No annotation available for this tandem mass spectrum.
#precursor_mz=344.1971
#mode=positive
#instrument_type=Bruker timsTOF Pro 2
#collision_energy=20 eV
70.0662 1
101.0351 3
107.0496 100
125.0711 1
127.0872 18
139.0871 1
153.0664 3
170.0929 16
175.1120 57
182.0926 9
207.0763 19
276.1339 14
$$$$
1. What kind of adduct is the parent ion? [M+H]+
2. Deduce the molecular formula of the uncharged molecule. C19H25N3O3
3. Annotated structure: C1(N2CN(C(=O)NCc3ccccc3OC3CCCC3)CC2=O)CC1
4. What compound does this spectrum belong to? N-{[2-(cyclopentyloxy)phenyl]methyl}-3-cyclopropyl-4-oxoimidazolidine-1-carboxamide
